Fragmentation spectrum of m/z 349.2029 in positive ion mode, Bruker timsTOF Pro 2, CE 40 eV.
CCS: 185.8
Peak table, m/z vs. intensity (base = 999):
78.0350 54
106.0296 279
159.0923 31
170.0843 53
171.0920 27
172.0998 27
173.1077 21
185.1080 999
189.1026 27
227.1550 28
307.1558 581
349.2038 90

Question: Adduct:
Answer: [M+H]+
Question: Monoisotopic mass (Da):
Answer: 348.1950
Question: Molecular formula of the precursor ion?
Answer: C21H25N4O+
Question: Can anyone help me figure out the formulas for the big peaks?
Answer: 307.1558 C18H19N4O+; 185.1080 C12H13N2+; 106.0296 C6H4NO+
Question: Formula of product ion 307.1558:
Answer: C18H19N4O+
Question: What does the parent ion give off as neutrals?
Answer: C3H6 (propene) to 307.1558
Question: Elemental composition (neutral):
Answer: C21H24N4O
Question: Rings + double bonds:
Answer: 12
Question: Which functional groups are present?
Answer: amide; benzene ring; pyridine; piperidine; imidazole
Question: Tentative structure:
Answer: CC(C)n1c(C2CCCN(C(=O)c3cccnc3)C2)nc2ccccc21
